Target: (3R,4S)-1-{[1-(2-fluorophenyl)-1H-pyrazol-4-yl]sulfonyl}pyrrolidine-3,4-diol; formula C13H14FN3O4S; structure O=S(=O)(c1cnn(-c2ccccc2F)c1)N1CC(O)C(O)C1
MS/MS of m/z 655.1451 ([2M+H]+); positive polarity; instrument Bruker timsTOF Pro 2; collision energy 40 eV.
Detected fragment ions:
204.049 9
328.076 100
CCS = 244.3
